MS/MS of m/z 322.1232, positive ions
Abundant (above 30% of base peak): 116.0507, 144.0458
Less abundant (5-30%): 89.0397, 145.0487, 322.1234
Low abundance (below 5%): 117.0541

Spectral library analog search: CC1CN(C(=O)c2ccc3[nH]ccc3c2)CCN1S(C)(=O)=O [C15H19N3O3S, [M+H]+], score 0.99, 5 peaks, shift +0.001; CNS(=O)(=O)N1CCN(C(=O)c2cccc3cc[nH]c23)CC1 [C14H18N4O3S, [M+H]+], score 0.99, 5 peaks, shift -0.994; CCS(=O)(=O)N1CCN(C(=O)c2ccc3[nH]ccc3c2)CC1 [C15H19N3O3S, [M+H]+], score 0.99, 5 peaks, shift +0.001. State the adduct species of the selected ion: [M+H]+. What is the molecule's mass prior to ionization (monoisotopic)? 321.1147. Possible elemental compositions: C13H13F2N7O (+3.0 ppm), C15H19N3O3S (+3.8 ppm), C13H16FN7S (-4.0 ppm), C16H20NO4P (+9.1 ppm), C12H21ClFN5S (-9.7 ppm); 53 CHNOPSFCl formulas within 10 ppm. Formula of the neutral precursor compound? C15H19N3O3S. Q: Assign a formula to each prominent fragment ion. 144.0458 C9H6NO+; 116.0507 C8H6N+. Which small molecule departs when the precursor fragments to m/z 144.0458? C6H14N2O2S. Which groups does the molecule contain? amide, sulfonamide, benzene ring, indole, pyrrolidine. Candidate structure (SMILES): CCNS(=O)(=O)C1CCN(C(=O)c2cccc3cc[nH]c23)C1. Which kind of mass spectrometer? Bruker timsTOF Pro 2. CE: stepped 20/40/60 eV.
